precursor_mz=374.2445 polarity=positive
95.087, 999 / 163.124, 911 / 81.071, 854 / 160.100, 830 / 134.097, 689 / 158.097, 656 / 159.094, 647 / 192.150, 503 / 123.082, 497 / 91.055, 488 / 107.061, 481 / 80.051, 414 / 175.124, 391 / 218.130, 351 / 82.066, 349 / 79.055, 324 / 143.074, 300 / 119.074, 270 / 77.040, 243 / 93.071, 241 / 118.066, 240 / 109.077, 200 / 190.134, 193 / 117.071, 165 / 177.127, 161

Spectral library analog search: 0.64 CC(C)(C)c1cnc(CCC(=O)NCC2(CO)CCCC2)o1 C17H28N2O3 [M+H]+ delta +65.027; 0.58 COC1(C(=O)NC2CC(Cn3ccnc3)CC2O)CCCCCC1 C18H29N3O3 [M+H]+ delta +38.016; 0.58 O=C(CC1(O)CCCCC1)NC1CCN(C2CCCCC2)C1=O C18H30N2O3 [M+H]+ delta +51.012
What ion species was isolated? [M+H]+
Assigned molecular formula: C21H31N3O3
What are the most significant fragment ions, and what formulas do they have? 192.150 C11H18N3+; 163.124 C10H15N2+; 160.100 C10H12N2+; 159.094 C10H11N2+; 158.097 C11H12N+; 134.097 C9H12N+; 95.087 C7H11+; 81.071 C6H9+
Q: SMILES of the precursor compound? n1cc2c(nc1C(C)(C)C)CCN(C(=O)CC1(CC(=O)O)CCCCC1)C2
Instrument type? Bruker timsTOF Pro 2
Which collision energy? 60 eV
Collision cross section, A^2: 194.5
